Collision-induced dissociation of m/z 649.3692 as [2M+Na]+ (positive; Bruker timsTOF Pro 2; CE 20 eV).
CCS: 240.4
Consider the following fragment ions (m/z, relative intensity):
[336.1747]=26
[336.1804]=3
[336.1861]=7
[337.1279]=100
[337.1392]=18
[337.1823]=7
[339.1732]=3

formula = C17H23N5O
precursor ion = C34H46N10NaO2+
fragments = 336.1804 C17H23N5NaO+
